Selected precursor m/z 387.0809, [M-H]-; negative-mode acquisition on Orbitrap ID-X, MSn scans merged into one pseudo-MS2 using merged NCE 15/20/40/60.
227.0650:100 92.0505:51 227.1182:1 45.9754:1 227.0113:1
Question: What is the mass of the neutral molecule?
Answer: 388.0882
Question: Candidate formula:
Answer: C22H16N2O3S
Question: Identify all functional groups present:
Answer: ketone; alcohol; aniline nitrogen; benzene ring
Question: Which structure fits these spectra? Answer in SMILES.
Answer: O=C1c2ccccc2C2(O)N(c3ccccc3)C(=S)N(c3ccccc3)C12O
